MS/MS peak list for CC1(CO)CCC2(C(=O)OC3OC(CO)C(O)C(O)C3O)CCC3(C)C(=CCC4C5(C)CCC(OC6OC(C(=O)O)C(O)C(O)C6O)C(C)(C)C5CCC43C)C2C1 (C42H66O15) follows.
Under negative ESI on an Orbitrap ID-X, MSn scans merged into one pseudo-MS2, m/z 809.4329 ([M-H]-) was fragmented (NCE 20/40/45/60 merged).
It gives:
DOMINANT (> 30 %): 75.0084 [C2H3O3-]	85.0293 [C4H5O2-]	113.0242 [C5H5O3-]
INTERMEDIATE (5–30 %): 57.0344 [C3H5O-]
